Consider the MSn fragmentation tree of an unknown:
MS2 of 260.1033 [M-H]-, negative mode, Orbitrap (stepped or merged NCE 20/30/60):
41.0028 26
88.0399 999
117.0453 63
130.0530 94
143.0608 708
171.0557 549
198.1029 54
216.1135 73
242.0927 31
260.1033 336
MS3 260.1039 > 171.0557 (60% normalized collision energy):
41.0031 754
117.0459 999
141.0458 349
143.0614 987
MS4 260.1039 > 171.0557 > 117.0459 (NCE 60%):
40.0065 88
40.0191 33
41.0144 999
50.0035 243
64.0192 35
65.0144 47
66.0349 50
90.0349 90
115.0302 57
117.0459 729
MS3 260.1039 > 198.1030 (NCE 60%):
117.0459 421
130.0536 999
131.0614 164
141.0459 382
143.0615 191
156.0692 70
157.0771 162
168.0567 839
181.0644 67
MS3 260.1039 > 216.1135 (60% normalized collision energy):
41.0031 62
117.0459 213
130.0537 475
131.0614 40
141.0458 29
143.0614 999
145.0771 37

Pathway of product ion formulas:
C13H14N3O3- -(C3H7NO2)-> C10H7N2O- -(C3H2O)-> C7H5N2-
C13H14N3O3- -(CH2O3)-> C12H12N3-
C13H14N3O3- -(CO2)-> C12H14N3O-
Molecular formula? C13H15N3O3. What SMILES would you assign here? CC(NC(=O)CCc1nc2ccccc2[nH]1)C(=O)O.
